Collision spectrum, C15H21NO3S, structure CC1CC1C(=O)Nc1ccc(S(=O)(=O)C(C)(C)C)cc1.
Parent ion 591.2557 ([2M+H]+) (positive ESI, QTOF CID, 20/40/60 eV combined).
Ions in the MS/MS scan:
> 30 % at m/z 240.0696 [C11H14NO3S+],296.1326 [C15H22NO3S+].
5–30 % at m/z 140.0172 [C6H6NOS+],184.0067 [C7H6NO3S+].
≤ 5 % at m/z 222.0590 [C11H12NO2S+].
CCS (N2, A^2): 241.2
